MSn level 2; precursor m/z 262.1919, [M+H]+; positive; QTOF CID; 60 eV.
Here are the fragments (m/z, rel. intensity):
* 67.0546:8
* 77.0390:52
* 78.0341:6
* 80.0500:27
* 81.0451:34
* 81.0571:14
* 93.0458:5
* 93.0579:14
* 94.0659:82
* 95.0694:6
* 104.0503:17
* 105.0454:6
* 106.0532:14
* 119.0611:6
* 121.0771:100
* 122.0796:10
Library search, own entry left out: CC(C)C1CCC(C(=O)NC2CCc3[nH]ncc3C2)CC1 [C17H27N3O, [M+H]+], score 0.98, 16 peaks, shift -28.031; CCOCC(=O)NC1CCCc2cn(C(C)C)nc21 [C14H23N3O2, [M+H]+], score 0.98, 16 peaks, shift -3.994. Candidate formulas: C15H23N3O (+2.0 ppm), C13H28NO2P (-4.4 ppm), C14H28ClNO (-5.0 ppm); 5 CHNOPSFCl formulas within 10 ppm. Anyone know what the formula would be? C15H23N3O. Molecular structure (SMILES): CCC1(CC)CN(C(=O)C2CCc3cn[nH]c3C2)C1.
